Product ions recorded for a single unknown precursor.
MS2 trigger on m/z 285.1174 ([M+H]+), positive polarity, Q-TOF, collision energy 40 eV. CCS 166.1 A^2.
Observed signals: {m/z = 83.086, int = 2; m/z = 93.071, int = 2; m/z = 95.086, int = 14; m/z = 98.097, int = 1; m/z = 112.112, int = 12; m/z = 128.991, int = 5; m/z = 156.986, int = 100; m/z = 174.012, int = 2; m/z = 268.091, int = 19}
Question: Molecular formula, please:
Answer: C14H18ClFN2O
Question: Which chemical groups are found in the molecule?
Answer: amide, primary amine, benzene ring, piperidine, aryl fluoride, aryl chloride
Question: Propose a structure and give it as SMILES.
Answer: C1CC(C)C(CN)N(C(=O)c2ccc(Cl)cc2F)C1
Question: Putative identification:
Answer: 1-[1-(4-chloro-2-fluorobenzoyl)-3-methylpiperidin-2-yl]methanamine
